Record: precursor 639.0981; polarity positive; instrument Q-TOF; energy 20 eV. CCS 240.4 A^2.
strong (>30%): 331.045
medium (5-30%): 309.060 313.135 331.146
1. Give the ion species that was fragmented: [2M+Na]+
2. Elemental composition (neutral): C13H10F2N4OS
